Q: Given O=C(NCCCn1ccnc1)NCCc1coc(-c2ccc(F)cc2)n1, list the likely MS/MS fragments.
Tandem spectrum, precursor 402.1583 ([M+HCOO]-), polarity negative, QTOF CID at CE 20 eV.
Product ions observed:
low (0-5%) | 67.030
mid (5-30%) | 361.139
high (30-100%) | 402.159, 356.153, 167.093
CCS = 199.0
